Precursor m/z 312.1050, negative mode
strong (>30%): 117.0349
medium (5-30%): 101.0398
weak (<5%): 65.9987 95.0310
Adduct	[M-H]-
Neutral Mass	313.1114
Candidate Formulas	C18H16FNO3 (+2.7 ppm), C8H17F2N7O2S (-3.1 ppm), C16H13F2N5 (-5.2 ppm); 42 CHNOPSFCl formulas within 10 ppm
Formula	C18H16FNO3
Fragments	117.0349 C8H5O-; 101.0398 C8H5-
Groups	amide; alcohol; benzene ring; furan; aryl fluoride
Smiles	O=C(NCC(CO)c1ccc(F)cc1)c1coc2ccccc12
Name	N-[2-(4-fluorophenyl)-3-hydroxypropyl]-1-benzofuran-3-carboxamide
Instrument	Bruker timsTOF Pro 2
Collision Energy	60 eV
Ccs	173.6
